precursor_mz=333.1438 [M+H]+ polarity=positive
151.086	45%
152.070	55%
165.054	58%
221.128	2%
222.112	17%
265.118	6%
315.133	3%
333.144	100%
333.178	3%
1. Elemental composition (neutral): C17H20N2O5
2. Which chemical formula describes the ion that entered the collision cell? C17H21N2O5+
3. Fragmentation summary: 265.118 C13H17N2O4+; 222.112 C12H16NO3+; 165.054 C9H9O3+; 152.070 C8H10NO2+; 151.086 C8H11N2O+
4. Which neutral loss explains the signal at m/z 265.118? C4H4O
5. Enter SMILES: c1c(OC)cc(C(=O)NCCCNC(=O)c2ccco2)cc1OC
6. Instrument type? Orbitrap ID-X
7. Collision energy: NCE 15
